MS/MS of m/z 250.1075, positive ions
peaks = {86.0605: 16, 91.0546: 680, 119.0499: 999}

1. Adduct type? [M+H]+
2. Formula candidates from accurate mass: C13H15NO4 (+0.5 ppm), C11H17F2NOS (+1.3 ppm), C14H11N5 (-4.9 ppm), C14H16FNS (+5.9 ppm); 10 CHNOPSFCl formulas within 10 ppm
3. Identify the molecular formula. C13H15NO4
4. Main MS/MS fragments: 119.0499 C8H7O+; 91.0546 C7H7+
5. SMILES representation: Cc1cccc(C(=O)N2CCOCC2C(=O)O)c1
6. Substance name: 4-(3-methylbenzoyl)morpholine-3-carboxylic acid
7. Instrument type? Bruker timsTOF Pro 2
8. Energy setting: stepped 20/40/60 eV
9. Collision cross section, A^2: 154.5
